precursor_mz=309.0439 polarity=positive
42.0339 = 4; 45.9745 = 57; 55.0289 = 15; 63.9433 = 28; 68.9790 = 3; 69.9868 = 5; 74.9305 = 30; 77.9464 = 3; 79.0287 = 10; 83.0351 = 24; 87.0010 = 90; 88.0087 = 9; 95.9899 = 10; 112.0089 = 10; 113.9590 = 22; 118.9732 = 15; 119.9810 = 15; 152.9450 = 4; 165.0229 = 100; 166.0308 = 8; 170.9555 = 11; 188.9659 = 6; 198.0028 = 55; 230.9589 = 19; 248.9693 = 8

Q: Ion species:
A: [M+H]+
Q: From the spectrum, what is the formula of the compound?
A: C8H8N10S2
Q: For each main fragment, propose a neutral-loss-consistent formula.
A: 112.0089 C4H4N2S+, 95.9899 C4H2NS+, 83.0351 C2H3N4+, 79.0287 C4H3N2+
Q: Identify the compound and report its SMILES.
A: Cn1nnnc1Sc1ccc(Sc2nnnn2C)nn1
Q: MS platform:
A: Orbitrap ID-X
Q: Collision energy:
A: stepped or merged NCE 15/20/60
